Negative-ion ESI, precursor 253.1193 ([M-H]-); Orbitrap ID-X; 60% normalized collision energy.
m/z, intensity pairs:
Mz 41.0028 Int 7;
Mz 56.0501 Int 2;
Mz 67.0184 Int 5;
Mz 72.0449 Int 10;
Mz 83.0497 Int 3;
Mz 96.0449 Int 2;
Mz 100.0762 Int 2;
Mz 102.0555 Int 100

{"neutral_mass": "254.1267", "precursor_ion": "C12H17N2O4-", "fragments": "102.0555 C4H8NO2-, 72.0449 C3H6NO-, 67.0184 C4H3O-, 41.0028 C2HO-", "formula": "C12H18N2O4", "rdbe": "5", "groups": "carboxylic acid; amide", "smiles": "Cc1noc(C)c1CCC(=O)N(C)C(C)C(=O)O"}
